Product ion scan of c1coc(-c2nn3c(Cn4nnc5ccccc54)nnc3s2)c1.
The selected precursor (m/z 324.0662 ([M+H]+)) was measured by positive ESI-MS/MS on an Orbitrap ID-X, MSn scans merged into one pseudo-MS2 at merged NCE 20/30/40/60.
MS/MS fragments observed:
large: 83.9901; 108.0316; 205.0179 [C8H5N4OS+]; 206.0258 [C8H6N4OS+]. medium: 56.9793; 110.9898; 119.0602; 324.0663 [C14H10N7OS+].
